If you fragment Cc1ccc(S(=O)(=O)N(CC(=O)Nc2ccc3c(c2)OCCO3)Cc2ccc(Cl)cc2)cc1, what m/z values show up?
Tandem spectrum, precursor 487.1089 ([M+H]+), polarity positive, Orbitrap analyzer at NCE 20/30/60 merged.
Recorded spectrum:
# peak_mz rel_int
119.0603 8
125.0151 100
155.0160 12
164.0706 22
184.0426 12
276.0787 37
286.0630 49
315.0896 12
